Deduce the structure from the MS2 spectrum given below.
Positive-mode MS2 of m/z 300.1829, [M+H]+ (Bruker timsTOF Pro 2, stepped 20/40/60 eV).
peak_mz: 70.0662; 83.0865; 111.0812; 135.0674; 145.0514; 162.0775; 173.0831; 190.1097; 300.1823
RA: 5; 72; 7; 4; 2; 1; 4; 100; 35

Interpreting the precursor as [M+H]+ gives M = 300.1829 - 1.0073, i.e. 299.1756 Da.
A 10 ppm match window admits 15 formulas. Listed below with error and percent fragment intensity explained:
C14H26N3O2P -2.1 ppm, 100%
C15H26ClN3O -2.7 ppm, 100%
C16H21N5O +3.4 ppm, 100%
Coverage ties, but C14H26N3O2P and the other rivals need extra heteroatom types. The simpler C16H21N5O is right (+3.4 ppm; RDBE 9).
Breaking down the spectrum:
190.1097 C9H12N5+, loss of C7H10O
173.0831 C9H9N4+, loss of C7H13NO
135.0674 C6H7N4+, loss of C10H15NO
111.0812 C7H11O+, loss of C9H11N5
83.0865 C6H11+, loss of C10H11N5O
70.0662 C4H8N+, loss of C12H14N4O; pyrrolinium (proline/pyrrolidine immonium)
Product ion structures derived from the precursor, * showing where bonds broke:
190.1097 *N1CCC(Nc2nccnc2C#N)C1
173.0831 *CCC(C*)Nc1nccnc1C#N
135.0674 *C(*)Nc1nccnc1C#N
111.0812 *C(=O)C1CCCCC1
Record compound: 3-[(1-cyclohexanecarbonylpyrrolidin-3-yl)amino]pyrazine-2-carbonitrile [C16H21N5O] N#Cc1nccnc1NC1CCN(C(=O)C2CCCCC2)C1
